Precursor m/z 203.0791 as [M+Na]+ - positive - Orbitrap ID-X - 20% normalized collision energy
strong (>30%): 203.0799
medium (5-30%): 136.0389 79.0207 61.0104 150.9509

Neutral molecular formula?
C9H12N2O2
What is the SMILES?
Cn1nc(C(=O)O)c2c1CCCC2
Name:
1-METHYL-4,5,6,7-TETRAHYDRO-1H-INDAZOLE-3-CARBOXYLIC ACID
